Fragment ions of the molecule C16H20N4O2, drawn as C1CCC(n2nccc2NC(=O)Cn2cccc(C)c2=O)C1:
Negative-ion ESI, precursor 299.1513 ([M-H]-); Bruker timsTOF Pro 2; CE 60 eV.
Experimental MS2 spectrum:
108.0460; 999 [C6H6NO-]
107.0376; 155
92.0520; 113 [C6H6N-]
82.0417; 110 [C3H4N3-]
122.0638; 30
Ion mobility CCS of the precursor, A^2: 176.3
